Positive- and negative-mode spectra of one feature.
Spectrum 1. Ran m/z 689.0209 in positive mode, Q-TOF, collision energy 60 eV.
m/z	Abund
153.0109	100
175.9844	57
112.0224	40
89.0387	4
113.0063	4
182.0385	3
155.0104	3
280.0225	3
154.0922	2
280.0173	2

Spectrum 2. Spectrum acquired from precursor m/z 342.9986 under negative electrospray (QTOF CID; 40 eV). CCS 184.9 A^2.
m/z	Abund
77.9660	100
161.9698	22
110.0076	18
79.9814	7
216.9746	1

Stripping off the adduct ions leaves 344.0068 from 689.0209 as [2M+H]+, 344.0059 from 342.9986 as [M-H]-.
formula: C13H13ClN2O3S2
fragments: from the [2M+H]+ precursor, 175.9844 C5H6NO2S2+, 153.0109 C8H6ClO+, 112.0224 C5H6NS+, 89.0387 C7H5+
smiles: Cc1ccc(C(=O)NCc2ccc(S(N)(=O)=O)s2)c(Cl)c1
